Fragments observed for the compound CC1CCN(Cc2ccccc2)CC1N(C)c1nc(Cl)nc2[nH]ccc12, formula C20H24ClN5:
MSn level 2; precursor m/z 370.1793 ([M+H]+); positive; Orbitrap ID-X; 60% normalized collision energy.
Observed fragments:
strong (>30%): 91.054 [C7H7+]
medium (5-30%): 188.143 [C13H18N+] 207.043 [C9H8ClN4+]
